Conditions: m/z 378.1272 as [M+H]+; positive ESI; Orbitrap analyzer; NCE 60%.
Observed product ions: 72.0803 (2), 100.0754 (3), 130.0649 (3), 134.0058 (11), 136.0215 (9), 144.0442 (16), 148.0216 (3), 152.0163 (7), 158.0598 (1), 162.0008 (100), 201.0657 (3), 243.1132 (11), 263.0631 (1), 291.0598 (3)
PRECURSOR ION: C21H20N3O2S+
DIAGNOSTIC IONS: 130.0649 = indolylmethyl (quinolinium)
FORMULA: C21H19N3O2S
RDBE: 14
SMILES: CC(C)NC(=O)Cn1cc(C(=O)c2cc3cccnc3s2)c2ccccc21
